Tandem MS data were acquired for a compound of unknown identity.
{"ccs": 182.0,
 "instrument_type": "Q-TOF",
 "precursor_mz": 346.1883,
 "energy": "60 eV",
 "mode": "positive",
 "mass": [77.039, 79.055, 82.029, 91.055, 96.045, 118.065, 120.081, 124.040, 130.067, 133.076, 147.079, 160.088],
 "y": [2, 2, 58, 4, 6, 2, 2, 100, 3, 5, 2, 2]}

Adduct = [M+H]+
Neutral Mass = 345.1801
Precursor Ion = C17H24N5O3+
Fragments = 124.040 C6H6NO2+; 96.045 C5H6NO+; 82.029 C4H4NO+
Formula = C17H23N5O3
Rdbe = 9
Groups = amide, methoxy, pyrrolidine
Smiles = COCc1n[nH]c(C2CN(C(=O)c3nc(C)oc3C)CC2C2CC2)n1
